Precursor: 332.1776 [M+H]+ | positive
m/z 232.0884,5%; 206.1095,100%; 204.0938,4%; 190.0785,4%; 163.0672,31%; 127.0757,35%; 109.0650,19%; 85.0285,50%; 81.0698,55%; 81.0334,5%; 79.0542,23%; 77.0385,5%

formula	C18H22FN3O2
smiles	N#Cc1ccc(N2CCN(C(=O)CCC3CCCO3)CC2)c(F)c1
name	3-fluoro-4-{4-[3-(oxolan-2-yl)propanoyl]piperazin-1-yl}benzonitrile
instrument	Bruker timsTOF Pro 2
collision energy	40 eV
ccs	185.2
